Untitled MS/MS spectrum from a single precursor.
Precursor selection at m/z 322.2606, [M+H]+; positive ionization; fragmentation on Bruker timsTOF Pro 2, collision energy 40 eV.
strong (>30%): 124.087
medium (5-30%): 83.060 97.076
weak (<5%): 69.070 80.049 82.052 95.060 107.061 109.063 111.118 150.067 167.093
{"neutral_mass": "321.2529", "precursor_ion": "C17H32N5O+", "formula": "C17H31N5O", "smiles": "CN(C)C(CNC(=O)NC1CCC(C)(C)CC1)c1cnn(C)c1"}
